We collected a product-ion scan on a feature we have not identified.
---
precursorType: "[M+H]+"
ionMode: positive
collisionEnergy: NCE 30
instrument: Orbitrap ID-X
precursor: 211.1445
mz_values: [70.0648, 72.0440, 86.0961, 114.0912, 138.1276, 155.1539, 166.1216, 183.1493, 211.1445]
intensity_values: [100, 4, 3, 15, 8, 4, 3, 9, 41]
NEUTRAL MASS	210.1368
PRECURSOR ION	C11H19N2O2+
FRAGMENTS	183.1493 C10H19N2O+, 155.1539 C9H19N2+, 138.1276 C9H16N+, 114.0912 C6H12NO+, 70.0648 C4H8N+
NEUTRAL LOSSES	CO (carbon monoxide) to 183.1493
DIAGNOSTIC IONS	86.0961 = leucine/isoleucine immonium, 70.0648 = pyrrolinium (proline/pyrrolidine immonium)
FORMULA	C11H18N2O2
RDBE	4
CLASS	Amino acids, peptides, and analogues
NP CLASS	Amino acids and Peptides / Small peptides
GROUPS	lactam; piperazine; pyrrolidine
SMILES	CC(C)CC1NC(=O)C2CCCN2C1=O
REPORTED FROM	Streptomyces xiamenensis, Aspergillus fumigatus, Vibrio anguillarum, among others
